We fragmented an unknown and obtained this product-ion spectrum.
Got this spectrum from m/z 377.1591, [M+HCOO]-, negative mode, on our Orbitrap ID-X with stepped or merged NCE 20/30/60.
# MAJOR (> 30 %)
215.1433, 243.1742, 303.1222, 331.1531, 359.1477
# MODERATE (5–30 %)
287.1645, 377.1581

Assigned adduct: [M+HCOO]-. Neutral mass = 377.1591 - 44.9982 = 332.1609 Da.
Even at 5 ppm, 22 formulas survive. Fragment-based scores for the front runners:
C12H21FN6O4 +0.2 ppm, 100%
C13H25N4O4P -1.3 ppm, 100%
C9H22F2N6O5 -3.2 ppm, 100%
C17H26F2O2S -3.8 ppm, 100%
C19H24O5 -4.4 ppm, 100%
Parsimony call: C19H24O5 (-4.4 ppm, RDBE 8) beats C12H21FN6O4, which covers the fragments equally but needs more heteroatom kinds.
Fragment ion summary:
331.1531 C19H23O5-, loss of formic acid from the adduct (CH2O2)
303.1222 C17H19O5-, loss of C3H6O2
287.1645 C18H23O3-, loss of C2H2O4
243.1742 C17H23O-, loss of C3H2O6
215.1433 C15H19O-, loss of C5H6O6
Annotation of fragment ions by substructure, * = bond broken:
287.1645 *C1C2C3(C)CCC(O)C2(OC3=O)C2CCC3CC12CC3=C
We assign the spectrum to Gibberellin A61, formula C19H24O5, SMILES C=C1CC23CC1CCC2C12OC(=O)C(C)(CCC1O)C2C3C(=O)O.
Metabolite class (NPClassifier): Terpenoids / Diterpenoids
Reported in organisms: Prunus persica, Eriobotrya japonica
